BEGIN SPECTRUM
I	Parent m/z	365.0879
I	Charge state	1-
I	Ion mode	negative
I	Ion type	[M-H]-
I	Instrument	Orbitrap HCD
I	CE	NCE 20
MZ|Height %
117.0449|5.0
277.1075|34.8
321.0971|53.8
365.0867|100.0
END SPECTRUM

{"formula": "C18H14N4O5", "name": "5-))2-(3-Carboxyanilino)pyrimidin-4-yl(amino(-2-hydroxybenzoic acid", "smiles": "O=C(O)c1cccc(Nc2nccc(Nc3ccc(O)c(C(=O)O)c3)n2)c1"}
